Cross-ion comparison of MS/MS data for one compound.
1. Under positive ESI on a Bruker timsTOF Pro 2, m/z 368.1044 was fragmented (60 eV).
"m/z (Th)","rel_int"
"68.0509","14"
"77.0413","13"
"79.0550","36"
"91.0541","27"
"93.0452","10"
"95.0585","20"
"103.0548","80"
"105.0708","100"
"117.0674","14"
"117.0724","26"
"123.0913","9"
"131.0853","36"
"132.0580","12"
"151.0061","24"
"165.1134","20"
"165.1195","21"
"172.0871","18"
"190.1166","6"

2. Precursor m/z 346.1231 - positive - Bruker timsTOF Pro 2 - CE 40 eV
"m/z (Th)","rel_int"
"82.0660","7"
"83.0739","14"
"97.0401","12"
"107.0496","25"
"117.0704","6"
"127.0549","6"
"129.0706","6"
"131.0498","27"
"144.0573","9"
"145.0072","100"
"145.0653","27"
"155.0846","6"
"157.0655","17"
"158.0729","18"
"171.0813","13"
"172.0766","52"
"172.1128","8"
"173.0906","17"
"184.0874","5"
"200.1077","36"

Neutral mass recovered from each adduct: 345.1152 from 368.1044 as [M+Na]+; 345.1158 from 346.1231 as [M+H]+.
State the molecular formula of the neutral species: C17H19N3O3S. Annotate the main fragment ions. from the [M+H]+ precursor, 200.1077 C13H14NO+; 172.0766 C11H10NO+; 145.0653 C10H9O+; 145.0072 C4H5N2O2S+; 131.0498 C9H7O+. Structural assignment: Cn1cc(S(=O)(=O)N2CCCC3(C=Cc4ccccc4O3)C2)cn1.
